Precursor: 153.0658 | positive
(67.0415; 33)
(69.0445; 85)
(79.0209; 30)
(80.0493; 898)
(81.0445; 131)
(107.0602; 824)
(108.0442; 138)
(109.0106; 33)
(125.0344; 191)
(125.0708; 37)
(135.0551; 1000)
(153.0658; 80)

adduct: [M+H]+
formula: C7H8N2O2
neutral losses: H2O (water) to 135.0551; C2H4 (ethylene) to 125.0344; CH2O2 (formic acid (or H2O + CO)) to 107.0602
smiles: O=C(O)c1cn[nH]c1C1CC1
instrument: Orbitrap ID-X
collision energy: 30% (normalized)
